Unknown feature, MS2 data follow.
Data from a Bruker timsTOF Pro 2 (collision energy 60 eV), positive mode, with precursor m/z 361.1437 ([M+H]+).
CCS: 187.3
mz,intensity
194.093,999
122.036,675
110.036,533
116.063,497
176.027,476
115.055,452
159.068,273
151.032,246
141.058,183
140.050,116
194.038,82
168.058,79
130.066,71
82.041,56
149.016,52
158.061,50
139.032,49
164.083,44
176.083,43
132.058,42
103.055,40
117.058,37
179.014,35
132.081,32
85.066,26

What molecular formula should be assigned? C18H21ClN4O2. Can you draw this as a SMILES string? O=C(Nc1ccnn1CC1CCOC1)N1CCc2c(Cl)cccc2C1.
